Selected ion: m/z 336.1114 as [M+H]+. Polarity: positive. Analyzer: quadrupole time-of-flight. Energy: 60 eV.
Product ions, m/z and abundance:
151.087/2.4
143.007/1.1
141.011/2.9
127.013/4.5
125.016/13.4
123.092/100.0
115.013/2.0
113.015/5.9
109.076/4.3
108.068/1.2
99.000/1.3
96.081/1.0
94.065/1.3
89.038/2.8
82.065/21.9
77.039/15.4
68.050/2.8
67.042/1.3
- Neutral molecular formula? C16H18ClN3O3
- Molecular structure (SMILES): Cc1nn(C)c(C)c1CC(=O)NC(C(=O)O)c1ccc(Cl)cc1
